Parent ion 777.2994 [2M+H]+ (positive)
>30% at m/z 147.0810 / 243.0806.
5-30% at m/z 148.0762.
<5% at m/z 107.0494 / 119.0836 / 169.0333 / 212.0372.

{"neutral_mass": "388.1457", "formula": "C20H24N2O4S", "precursor_ion": "C40H49N4O8S2+", "fragments": "212.0372 C9H10NO3S+, 148.0762 C9H10NO+, 147.0810 C10H11O+", "rdbe": "10", "smiles": "CNS(=O)(=O)c1cc(C(=O)NC2CCCc3c(O)cccc32)cc(C)c1C", "instrument": "Bruker timsTOF Pro 2", "collision_energy": "60 eV", "ccs": "278.5"}
